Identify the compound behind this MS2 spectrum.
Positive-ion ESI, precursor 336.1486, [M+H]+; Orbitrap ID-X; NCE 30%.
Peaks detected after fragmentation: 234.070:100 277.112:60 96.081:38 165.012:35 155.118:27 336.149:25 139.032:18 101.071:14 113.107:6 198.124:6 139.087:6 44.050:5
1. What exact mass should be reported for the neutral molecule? 335.1416
2. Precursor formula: C15H22N5O2S+
3. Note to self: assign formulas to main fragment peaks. 277.112 C13H17N4OS+, 234.070 C11H12N3OS+, 165.012 C7H5N2OS+, 155.118 C8H15N2O+, 96.081 C6H10N+
4. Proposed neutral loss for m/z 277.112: C2H5NO
5. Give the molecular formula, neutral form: C15H21N5O2S
6. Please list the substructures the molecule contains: amide; tertiary amine; piperidine; imidazole; thiazole
7. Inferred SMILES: CNC(=O)CN1CCC(NC(=O)c2sc3nccn3c2C)CC1
8. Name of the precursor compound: 3-methyl-N-{1-[(methylcarbamoyl)methyl]piperidin-4-yl}imidazo[2,1-b][1,3]thiazole-2-carboxamide
